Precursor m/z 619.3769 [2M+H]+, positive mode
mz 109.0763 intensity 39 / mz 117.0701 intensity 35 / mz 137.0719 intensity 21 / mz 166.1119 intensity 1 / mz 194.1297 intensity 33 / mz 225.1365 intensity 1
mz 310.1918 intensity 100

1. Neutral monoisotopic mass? 309.1841
2. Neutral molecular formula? C19H23N3O
3. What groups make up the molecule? amide; benzene ring; pyrazole
4. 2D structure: C1(N(C(=O)Cc2c(C)n[nH]c2C)C2CCc3ccccc32)CC1
5. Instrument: Bruker timsTOF Pro 2
6. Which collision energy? 60 eV
7. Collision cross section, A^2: 251.3
